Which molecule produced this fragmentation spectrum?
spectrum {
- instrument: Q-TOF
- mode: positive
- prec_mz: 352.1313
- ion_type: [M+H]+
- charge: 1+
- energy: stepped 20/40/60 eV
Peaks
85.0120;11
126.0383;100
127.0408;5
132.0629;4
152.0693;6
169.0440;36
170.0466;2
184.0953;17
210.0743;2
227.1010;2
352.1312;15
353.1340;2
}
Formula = C14H20F3N3O2S
Groups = methoxy; urea; piperidine; thiazole; trifluoromethyl
Name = 4-methoxy-N-[1-(2-methyl-1,3-thiazol-4-yl)ethyl]-4-(trifluoromethyl)piperidine-1-carboxamide
Smiles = COC1(C(F)(F)F)CCN(C(=O)NC(C)c2csc(C)n2)CC1
